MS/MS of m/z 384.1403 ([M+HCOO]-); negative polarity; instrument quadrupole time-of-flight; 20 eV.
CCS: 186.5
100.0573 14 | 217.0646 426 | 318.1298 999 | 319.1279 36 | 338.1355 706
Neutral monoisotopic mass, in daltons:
339.1428
MolecularFormula:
C13H23F2N3O3S
Which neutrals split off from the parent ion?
CH2O2 (formic acid from the adduct) to 338.1355
Structure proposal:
CS(=O)(=O)N1CCC(CNC(=O)N2CCCC2C(F)F)CC1
